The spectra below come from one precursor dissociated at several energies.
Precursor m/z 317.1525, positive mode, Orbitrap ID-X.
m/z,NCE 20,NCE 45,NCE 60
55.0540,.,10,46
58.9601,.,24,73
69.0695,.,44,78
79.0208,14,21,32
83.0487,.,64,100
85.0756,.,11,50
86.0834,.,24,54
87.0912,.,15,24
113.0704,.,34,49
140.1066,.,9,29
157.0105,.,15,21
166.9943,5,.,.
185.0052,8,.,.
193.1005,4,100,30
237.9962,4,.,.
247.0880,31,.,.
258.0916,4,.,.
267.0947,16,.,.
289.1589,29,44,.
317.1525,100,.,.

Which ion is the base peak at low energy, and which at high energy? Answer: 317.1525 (C14H25N2O4S+) and 83.0487 (C5H7O+), respectively.
Q: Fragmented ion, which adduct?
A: [M+H-H2O]+
Q: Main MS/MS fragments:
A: 289.1589 C13H25N2O3S+, 193.1005 C7H17N2O2S+, 140.1066 C8H14NO+, 113.0704 C5H9N2O+, 87.0912 C4H11N2+, 86.0834 C4H10N2+, 85.0756 C4H9N2+, 83.0487 C5H7O+
Q: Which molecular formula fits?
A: C14H26N2O5S
Q: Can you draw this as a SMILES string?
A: CCCS(=O)(=O)N1CCN(C(=O)CC(C)(C)CC(=O)O)CC1
